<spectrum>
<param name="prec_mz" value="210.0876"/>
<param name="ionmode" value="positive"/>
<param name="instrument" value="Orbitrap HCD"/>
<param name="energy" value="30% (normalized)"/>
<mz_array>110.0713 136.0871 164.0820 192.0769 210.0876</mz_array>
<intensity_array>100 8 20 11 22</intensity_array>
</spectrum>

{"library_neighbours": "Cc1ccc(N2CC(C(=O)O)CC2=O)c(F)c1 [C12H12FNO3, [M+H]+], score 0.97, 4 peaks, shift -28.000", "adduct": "[M+H]+", "formula": "C9H11N3O3", "fragments": "192.0769 C9H10N3O2+, 164.0820 C8H10N3O+, 136.0871 C7H10N3+, 110.0713 C5H8N3+", "rdbe": "6", "groups": "carboxylic acid; lactam; pyrazole", "smiles": "Cn1ccc(N2CC(C(=O)O)CC2=O)n1"}
